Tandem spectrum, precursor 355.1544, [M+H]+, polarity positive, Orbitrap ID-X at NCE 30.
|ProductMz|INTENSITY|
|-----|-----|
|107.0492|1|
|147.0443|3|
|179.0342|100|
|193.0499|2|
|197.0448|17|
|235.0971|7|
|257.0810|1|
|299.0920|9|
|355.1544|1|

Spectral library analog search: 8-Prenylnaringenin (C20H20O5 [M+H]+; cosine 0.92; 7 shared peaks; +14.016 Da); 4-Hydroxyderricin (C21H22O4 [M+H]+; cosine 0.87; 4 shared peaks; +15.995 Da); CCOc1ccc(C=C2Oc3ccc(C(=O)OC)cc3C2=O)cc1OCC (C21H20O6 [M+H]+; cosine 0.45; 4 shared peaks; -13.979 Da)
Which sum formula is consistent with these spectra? C21H22O5
What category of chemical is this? Flavans
Q: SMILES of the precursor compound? COc1cc(O)c(CC=C(C)C)c2c1C(=O)CC(c1ccc(O)cc1)O2
Compound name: Isoxanthohumol(Sophora)
